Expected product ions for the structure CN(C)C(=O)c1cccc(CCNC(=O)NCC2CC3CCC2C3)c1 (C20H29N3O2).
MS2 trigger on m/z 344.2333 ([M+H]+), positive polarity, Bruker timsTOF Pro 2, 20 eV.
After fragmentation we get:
+++ [>30%]: 193.134 [C11H17N2O+]. ++ [5-30%]: 344.234 [C20H30N3O2+]	219.114 [C12H15N2O2+]	148.077 [C9H10NO+]. + [<5%]: 176.108 [C11H14NO+]	299.176 [C18H23N2O2+]	124.113 [C8H14N+]	126.128 [C8H16N+].
CCS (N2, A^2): 184.5
